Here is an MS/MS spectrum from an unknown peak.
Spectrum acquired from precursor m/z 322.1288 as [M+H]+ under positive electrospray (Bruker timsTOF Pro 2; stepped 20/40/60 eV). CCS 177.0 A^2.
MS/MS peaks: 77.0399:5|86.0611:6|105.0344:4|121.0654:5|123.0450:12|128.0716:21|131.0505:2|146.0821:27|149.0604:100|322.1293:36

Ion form [M+H]+; neutral M computed as 322.1288 - 1.0073 = 321.1215.
Taking C16H19NO6 from the 47 candidates at 10 ppm (+0.9 ppm error, RDBE 8).
Annotated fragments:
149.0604 C9H9O2+, loss of C7H11NO4
146.0821 C6H12NO3+, loss of C10H8O3
128.0716 C6H10NO2+, loss of C10H10O4
123.0450 C7H7O2+, loss of C9H13NO4
121.0654 C8H9O+, loss of C8H11NO5
105.0344 C7H5O+, loss of C9H15NO5
86.0611 C4H8NO+, loss of C12H12O5
77.0399 C6H5+, loss of C10H15NO6; phenyl
Annotation: O=C(O)CC1CN(C(=O)Cc2ccc3c(c2)OCCO3)CCO1, C16H19NO6
